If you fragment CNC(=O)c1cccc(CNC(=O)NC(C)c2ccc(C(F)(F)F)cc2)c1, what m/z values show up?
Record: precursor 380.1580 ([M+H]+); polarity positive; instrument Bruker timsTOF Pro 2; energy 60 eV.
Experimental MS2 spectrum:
191.0823 : 0.099
173.0601 : 0.223
160.0401 : 0.565
155.0547 : 0.172
153.0517 : 0.558
148.0765 : 0.254
133.0453 : 1.000
132.0445 : 0.151
127.0351 : 0.064
119.0496 : 0.385
106.0653 : 0.123
91.0544 : 0.322
89.0388 : 0.344
77.0386 : 0.080
Collision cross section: 177.6
